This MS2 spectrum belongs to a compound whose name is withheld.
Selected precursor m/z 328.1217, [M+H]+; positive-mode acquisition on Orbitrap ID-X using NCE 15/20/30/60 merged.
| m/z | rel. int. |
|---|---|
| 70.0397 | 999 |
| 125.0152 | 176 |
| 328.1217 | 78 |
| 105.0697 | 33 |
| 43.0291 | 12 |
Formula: C18H18ClN3O
Class: Linear 1,3-diarylpropanoids
Smiles: CC(O)(c1ccccc1)C(Cc1ccc(Cl)cc1)n1cncn1
Name: Brassinazole
